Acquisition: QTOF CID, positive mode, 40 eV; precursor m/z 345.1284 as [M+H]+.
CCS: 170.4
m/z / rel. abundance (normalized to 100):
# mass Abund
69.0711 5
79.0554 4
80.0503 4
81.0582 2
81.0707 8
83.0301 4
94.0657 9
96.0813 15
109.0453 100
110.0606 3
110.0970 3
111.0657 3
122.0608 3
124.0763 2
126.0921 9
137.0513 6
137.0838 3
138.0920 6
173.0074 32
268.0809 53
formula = C15H21FN2O4S
smiles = c1(S(=O)(=O)N2CCCC(O)(CC(=O)NC)C2)cccc(F)c1C
